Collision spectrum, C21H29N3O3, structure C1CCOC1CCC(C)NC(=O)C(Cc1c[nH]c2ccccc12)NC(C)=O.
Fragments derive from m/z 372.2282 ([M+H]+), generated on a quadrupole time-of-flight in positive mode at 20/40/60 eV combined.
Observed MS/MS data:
Large, > 30 % | 132.0812	144.1388	159.0921	201.1027
Medium, 5–30 % | 71.0498	109.1017	115.0548	127.1123	130.0656	142.0656	160.0903	169.0765	170.0606	187.0871	229.0977	372.2287
